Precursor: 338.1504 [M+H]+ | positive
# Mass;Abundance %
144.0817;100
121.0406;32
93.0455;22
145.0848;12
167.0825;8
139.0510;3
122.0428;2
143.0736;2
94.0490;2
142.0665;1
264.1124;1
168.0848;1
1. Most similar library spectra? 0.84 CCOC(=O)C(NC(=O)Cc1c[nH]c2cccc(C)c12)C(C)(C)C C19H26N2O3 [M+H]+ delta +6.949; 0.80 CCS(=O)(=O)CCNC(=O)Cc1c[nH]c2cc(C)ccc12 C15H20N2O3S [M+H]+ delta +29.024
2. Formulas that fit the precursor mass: C19H19N3O3 (+1.4 ppm), C13H25Cl2N5O (-1.5 ppm), C16H26ClF2NS (-3.4 ppm), C15H23F3NO2P (+3.8 ppm); 50 CHNOPSFCl formulas within 10 ppm
3. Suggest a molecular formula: C19H19N3O3
4. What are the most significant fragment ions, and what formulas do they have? 167.0825 C8H11N2O2+, 144.0817 C10H10N+, 121.0406 C6H5N2O+, 93.0455 C5H5N2+
5. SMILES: CCOC(=O)c1ncccc1NC(=O)Cc1c[nH]c2c(C)cccc12
6. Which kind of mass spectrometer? Bruker timsTOF Pro 2
7. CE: 40 eV
8. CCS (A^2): 176.0
